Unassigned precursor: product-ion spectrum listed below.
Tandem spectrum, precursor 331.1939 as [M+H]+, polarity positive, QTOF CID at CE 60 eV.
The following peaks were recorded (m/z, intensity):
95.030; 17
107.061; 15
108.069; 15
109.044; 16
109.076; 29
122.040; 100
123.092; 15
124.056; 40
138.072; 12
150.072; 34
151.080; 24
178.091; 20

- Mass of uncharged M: 330.1856
- Elemental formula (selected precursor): C18H24FN4O+
- Substructure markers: 109.044 = fluorobenzyl
- Empirical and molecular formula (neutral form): C18H23FN4O
- Key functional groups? amide; aniline nitrogen; benzene ring; piperazine; imidazole; aryl fluoride
- Elucidated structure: CC(C)c1nccn1CC(=O)N1CCN(c2ccccc2F)CC1
